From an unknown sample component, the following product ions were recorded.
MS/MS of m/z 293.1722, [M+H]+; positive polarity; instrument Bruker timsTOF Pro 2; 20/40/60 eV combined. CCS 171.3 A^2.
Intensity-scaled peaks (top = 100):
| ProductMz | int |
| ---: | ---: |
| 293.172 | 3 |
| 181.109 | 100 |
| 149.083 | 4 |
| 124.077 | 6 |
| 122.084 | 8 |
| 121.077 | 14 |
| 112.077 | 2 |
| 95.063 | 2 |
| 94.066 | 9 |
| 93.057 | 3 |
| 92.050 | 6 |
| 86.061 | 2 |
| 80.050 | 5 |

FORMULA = C13H20N6O2
SMILES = C(c1nc(CCC)no1)N1CC(OC)C(c2c[nH]nn2)C1
